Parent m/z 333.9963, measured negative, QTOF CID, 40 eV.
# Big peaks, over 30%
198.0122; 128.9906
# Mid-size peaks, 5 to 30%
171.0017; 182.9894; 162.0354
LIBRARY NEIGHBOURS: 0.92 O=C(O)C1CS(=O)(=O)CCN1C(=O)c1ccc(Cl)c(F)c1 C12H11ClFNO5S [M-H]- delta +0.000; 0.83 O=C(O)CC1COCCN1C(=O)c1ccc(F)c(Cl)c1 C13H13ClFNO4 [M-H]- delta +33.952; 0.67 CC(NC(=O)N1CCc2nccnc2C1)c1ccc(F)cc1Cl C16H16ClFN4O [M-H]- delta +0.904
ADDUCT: [M-H]-
FORMULA: C12H11ClFNO5S
FRAGMENTS: 198.0122 C9H6ClFNO-, 171.0017 C8H5ClFO-, 128.9906 C6H3ClF-
SMILES: C(=O)(c1ccc(F)c(Cl)c1)N1CCS(=O)(=O)CC1C(=O)O
